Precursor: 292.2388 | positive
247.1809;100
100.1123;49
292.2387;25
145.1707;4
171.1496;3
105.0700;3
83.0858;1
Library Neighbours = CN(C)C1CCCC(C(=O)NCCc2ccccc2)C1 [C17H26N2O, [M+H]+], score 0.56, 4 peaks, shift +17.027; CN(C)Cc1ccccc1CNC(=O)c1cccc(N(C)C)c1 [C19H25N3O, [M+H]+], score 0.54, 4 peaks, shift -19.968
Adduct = [M+H]+
Formula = C17H29N3O
Fragments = 247.1809 C15H23N2O+, 145.1707 C8H21N2+, 100.1123 C6H14N+
Smiles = CCC(CC)(CNC(=O)NCc1ccc(C)cc1)N(C)C
Instrument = Bruker timsTOF Pro 2
Collision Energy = 20 eV
Ccs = 171.1
